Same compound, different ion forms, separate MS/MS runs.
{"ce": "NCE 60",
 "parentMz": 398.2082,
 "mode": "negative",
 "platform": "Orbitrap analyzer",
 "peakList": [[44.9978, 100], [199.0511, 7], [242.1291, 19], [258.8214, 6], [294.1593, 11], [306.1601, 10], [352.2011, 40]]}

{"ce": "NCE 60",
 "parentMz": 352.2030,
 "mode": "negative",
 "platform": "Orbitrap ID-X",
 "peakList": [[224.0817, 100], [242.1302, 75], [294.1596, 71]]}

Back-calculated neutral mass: 353.2100 from 398.2082 as [M+HCOO]-; 353.2103 from 352.2030 as [M-H]-.
{"formula": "C21H27N3O2", "fragments": "from the [M+HCOO]- precursor, 306.1601 C19H20N3O-; 242.1291 C14H16N3O-", "class": "Organoheterocyclic compounds > Quinolines and derivatives > Aminoquinolines and derivatives", "smiles": "Cc1cc(N2CCOCC2)nc2ccc(NC(=O)C3CCCCC3)cc12"}
